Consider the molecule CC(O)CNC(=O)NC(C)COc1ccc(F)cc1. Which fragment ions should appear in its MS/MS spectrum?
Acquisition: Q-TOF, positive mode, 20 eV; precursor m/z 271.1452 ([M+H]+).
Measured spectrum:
76.0763,63[C3H10NO+] 125.0399,5[C7H6FO+] 153.0716,25[C9H10FO+] 159.1131,3[C7H15N2O2+] 170.0981,100[C9H13FNO+]
253.1353,5[C13H18FN2O2+] 271.1460,3[C13H20FN2O3+]
Collision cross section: 162.5
